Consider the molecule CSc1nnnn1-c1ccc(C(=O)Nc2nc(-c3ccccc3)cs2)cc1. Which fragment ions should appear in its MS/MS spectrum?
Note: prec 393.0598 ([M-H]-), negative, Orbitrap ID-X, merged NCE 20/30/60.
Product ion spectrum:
70.9832	0.11
133.0118	0.03
163.0328	0.02
173.0180	0.08
174.0254	1.00
185.0462	0.10
318.0572	0.55
393.0592	0.11
